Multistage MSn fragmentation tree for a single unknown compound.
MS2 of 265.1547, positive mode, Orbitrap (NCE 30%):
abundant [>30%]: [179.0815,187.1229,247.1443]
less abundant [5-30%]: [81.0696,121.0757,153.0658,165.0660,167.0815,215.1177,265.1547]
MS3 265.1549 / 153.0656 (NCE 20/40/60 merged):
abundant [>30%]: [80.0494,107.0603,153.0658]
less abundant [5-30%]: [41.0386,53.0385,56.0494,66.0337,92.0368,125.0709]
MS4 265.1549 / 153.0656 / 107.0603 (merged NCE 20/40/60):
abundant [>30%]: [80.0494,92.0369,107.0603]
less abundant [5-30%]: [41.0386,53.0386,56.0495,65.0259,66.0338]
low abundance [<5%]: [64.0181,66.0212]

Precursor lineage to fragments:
C14H21N2O3+, minus C7H12O gives C7H9N2O2+, minus CH2O2 gives C6H7N2+
1. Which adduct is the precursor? [M+H]+
2. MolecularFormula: C14H20N2O3
3. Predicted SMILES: COC(=O)c1cccc(N(C)CC2CCCC2O)n1
